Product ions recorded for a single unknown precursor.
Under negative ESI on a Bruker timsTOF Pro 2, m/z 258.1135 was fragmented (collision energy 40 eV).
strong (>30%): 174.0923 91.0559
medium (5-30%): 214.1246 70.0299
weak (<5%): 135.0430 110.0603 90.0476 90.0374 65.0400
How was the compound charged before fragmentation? [M-H]-. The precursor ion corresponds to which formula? C15H16NO3-. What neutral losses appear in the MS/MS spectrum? CO2 (carbon dioxide) to 214.1246. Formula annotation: C15H17NO3. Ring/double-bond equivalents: 8. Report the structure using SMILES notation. O=C(O)c1ccc(CCNC(=O)C2CC=CC2)cc1.
